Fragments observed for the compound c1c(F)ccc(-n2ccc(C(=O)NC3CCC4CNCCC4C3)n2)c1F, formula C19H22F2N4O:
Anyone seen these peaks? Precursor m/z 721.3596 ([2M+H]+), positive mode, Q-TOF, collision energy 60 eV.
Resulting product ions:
95.0861 18 C7H11+
138.1283 100 C9H16N+
Collision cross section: 275.2
